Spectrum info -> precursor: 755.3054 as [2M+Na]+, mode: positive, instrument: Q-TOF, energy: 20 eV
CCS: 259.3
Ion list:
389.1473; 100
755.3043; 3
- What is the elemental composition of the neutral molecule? C21H22N2O4
- Ring/double-bond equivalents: 12
